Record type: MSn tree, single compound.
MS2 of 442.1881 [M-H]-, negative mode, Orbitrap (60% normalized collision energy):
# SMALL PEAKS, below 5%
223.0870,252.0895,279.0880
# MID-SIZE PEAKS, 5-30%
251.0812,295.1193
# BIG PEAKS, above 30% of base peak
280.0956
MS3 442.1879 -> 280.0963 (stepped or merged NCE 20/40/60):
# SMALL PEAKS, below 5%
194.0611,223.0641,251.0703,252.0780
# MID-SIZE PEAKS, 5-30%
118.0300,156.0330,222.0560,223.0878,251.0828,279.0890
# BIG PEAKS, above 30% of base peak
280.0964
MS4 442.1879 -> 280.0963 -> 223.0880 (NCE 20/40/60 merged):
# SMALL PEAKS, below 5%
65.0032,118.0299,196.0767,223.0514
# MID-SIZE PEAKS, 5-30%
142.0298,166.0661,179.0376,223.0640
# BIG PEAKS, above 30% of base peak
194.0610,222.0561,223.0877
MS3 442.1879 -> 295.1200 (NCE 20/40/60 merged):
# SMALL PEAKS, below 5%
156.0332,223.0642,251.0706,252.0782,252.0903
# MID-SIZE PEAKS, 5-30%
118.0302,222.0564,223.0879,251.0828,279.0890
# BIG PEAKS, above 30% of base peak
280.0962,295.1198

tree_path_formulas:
C25H24N5O3- -(C9H9NO)-> C16H15N4O2-
Identify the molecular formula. C25H25N5O3. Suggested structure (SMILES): COc1ccc(-c2cc3nc4c(c(=O)n3[nH]2)CCN(C(=O)Nc2ccc(C)cc2C)C4)cc1.
